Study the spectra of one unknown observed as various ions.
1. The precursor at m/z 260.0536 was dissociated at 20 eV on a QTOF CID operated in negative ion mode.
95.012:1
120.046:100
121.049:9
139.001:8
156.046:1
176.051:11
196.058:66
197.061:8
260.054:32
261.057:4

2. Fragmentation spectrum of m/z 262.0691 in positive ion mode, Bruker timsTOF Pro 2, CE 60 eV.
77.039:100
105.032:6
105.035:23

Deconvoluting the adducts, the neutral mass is 261.0609 from 260.0536 as [M-H]-, 261.0618 from 262.0691 as [M+H]+.
1. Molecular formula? C11H10F3NO3
2. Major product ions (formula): from the [M+H]+ precursor, 105.035 C4H6FO2+; 105.032 C7H5O+; 77.039 C6H5+
3. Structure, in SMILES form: O=C(O)CC(NC(=O)c1ccccc1)C(F)(F)F
4. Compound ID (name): 4,4,4-trifluoro-3-(phenylformamido)butanoic acid
